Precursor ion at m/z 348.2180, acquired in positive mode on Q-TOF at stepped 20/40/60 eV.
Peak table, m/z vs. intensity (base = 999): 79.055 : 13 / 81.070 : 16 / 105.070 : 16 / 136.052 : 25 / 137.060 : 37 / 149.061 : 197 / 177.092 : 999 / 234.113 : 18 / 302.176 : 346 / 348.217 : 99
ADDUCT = [M+H]+
NEUTRAL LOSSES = C2H6O (ethanol) to 302.176
FORMULA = C20H29NO4
SMILES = CCOC1CC(CCNC(=O)C(C)(C)c2ccc3c(c2)OCCO3)C1
